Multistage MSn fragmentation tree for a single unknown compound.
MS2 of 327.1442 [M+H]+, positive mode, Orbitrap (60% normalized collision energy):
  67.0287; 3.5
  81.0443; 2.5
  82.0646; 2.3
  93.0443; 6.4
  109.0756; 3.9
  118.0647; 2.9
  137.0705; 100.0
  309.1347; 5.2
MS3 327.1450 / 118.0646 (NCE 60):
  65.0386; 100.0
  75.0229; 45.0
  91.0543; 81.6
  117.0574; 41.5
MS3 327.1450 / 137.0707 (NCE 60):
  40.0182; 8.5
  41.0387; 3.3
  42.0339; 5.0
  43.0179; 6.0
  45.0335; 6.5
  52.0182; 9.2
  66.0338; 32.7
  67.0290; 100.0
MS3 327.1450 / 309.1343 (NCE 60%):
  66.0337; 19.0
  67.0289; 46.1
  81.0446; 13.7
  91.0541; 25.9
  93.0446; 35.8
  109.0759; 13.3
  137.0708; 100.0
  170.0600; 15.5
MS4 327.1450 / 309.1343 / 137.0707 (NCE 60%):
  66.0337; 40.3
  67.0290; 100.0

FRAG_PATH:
C17H19N4O3+, minus C9H11N3O3 gives C8H8N+
C17H19N4O3+, minus H2O gives C17H17N4O2+
Formula	C17H18N4O3
Smiles	CC(=O)c1ccc(NC(=O)c2cc(N3CCOCC3)ncn2)cc1
